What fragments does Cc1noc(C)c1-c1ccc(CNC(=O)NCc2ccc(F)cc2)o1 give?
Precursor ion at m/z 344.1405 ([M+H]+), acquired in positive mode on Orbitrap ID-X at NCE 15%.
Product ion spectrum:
136.076 23 C8H10NO+
164.071 501 C9H10NO2+
165.055 20
176.071 999 C10H10NO2+
193.097 331 C10H13N2O2+
219.077 45 C11H11N2O3+
